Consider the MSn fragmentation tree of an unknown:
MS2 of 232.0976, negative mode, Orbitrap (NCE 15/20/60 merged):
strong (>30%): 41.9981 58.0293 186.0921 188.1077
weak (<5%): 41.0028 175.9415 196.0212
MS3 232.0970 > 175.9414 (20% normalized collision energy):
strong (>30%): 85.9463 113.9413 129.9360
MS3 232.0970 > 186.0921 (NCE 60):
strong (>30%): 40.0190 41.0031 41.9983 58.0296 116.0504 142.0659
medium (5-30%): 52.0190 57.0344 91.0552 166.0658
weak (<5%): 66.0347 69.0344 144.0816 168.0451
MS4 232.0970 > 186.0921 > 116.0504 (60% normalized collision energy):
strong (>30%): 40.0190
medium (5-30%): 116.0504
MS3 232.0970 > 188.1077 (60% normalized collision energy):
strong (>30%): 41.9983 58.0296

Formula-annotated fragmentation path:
C13H14NO3- -(CH2O2)-> C12H12NO- -(C4H6O)-> C8H6N-
C13H14NO3- -(CO2)-> C12H14NO-
Q: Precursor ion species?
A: [M-H]-
Q: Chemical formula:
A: C13H15NO3
Q: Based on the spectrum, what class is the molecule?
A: Naphthalenes
Q: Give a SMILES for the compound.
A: CC(=O)NC1(C(=O)O)CCCc2ccccc21
Q: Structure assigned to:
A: 1-acetamido-1,2,3,4-tetrahydronaphthalene-1-carboxylic acid
